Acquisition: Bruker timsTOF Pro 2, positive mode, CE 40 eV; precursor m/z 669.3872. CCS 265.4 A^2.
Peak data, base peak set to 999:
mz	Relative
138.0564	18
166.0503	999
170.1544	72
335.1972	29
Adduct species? [2M+H]+. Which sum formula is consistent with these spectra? C18H26N2O4. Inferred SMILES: CCOC1CC(NC(=O)Cn2c(C)cc(O)cc2=O)C12CCCC2.
